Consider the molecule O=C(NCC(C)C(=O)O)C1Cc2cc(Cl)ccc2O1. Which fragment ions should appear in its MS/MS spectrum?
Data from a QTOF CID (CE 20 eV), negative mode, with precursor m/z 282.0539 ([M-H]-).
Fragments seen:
102.0560 [253][C4H8NO2-] 153.0110 [268][C8H6ClO-] 178.0058 [43][C9H5ClNO-] 196.0169 [999][C9H7ClNO2-] 239.0475 [59] 282.0529 [632][C13H13ClNO4-]
Ion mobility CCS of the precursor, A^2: 168.0
